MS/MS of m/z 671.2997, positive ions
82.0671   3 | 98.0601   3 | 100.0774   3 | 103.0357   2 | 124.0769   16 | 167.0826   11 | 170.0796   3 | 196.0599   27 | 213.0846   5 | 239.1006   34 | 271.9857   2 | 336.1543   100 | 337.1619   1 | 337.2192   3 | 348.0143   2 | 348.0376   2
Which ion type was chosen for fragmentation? [2M+H]+
Based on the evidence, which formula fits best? C14H20F3N3O3
Calculated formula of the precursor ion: C28H41F6N6O6+
Enter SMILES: C(C)(NC(=O)N1CCC(O)(C(F)(F)F)CC1)c1c(C)noc1C
Known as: N-[1-(3,5-dimethyl-1,2-oxazol-4-yl)ethyl]-4-hydroxy-4-(trifluoromethyl)piperidine-1-carboxamide
MS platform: Bruker timsTOF Pro 2
Which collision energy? stepped 20/40/60 eV
Collision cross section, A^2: 247.3
